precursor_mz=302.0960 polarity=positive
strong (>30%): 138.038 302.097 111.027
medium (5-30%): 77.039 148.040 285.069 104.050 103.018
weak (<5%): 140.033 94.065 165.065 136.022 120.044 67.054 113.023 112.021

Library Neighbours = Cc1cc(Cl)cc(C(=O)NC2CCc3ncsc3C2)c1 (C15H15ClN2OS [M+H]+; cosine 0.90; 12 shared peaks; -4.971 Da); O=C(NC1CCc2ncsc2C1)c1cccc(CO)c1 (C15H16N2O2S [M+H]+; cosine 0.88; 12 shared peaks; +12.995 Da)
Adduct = [M+H]+
Formula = C15H15N3O2S
Fragments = 285.069 C15H13N2O2S+, 148.040 C8H6NO2+, 138.038 C7H8NS+, 111.027 C6H7S+, 77.039 C6H5+
Diagnostic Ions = 77.039 = phenyl
Smiles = NC(=O)c1ccc(C(=O)NC2CCc3ncsc3C2)cc1
Instrument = Bruker timsTOF Pro 2
Collision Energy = 20/40/60 eV combined
Ccs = 177.6
